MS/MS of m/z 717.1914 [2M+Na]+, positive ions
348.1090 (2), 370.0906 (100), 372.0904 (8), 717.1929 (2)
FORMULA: C15H19F2NO4S
INSTRUMENT: Bruker timsTOF Pro 2
COLLISION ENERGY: 20 eV
CCS: 256.0
